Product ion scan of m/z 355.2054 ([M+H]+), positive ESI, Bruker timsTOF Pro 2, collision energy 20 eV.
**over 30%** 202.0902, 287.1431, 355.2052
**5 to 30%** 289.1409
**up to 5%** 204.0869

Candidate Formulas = C18H30N2O3S (+1.2 ppm), C13H25F3N6O2 (-2.8 ppm), C10H27ClN10O2 (-7.3 ppm); 42 CHNOPSFCl formulas within 10 ppm
Formula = C18H30N2O3S
Fragments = 287.1431 C13H23N2O3S+, 202.0902 C9H16NO2S+
Rdbe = 5
Name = N-cyclopropyl-N-(1-cyclopropylethyl)-2-{5,5-dioxo-5lambda6-thia-8-azaspiro[3.6]decan-8-yl}acetamide
Smiles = CC(C1CC1)N(C(=O)CN1CCC2(CCC2)S(=O)(=O)CC1)C1CC1
